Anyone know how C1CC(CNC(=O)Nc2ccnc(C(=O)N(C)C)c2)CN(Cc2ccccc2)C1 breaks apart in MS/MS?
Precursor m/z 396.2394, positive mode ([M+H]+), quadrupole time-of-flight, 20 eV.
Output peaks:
INTENSE (over 30%): 166.0981 [C8H12N3O+]
MODERATE (5 to 30%): 192.0774 [C9H10N3O2+] 205.1705 [C13H21N2+] 231.1496 [C14H19N2O+] 317.1249 396.2398 [C22H30N5O2+]
CCS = 187.8
